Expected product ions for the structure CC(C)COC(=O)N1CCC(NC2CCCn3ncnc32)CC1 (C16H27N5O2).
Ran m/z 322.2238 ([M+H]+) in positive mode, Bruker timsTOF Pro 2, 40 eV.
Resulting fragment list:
mass/charge: 70.066,82.065,84.081,98.096,110.097,122.072,124.087,126.055,128.071,139.098,151.099,153.139,179.121,197.129,253.192
height: 0.03,0.07,0.53,0.13,0.96,1.00,0.04,0.04,0.36,0.12,0.04,0.05,0.08,0.04,0.06
annotation: C4H8N+,C5H8N+,C5H10N+,C6H12N+,C7H12N+,C6H8N3+,C6H10N3+,C6H8NO2+,C6H10NO2+,C6H11N4+,C7H11N4+,C9H17N2+,-,C10H17N2O2+,C14H25N2O2+
Collision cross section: 175.4
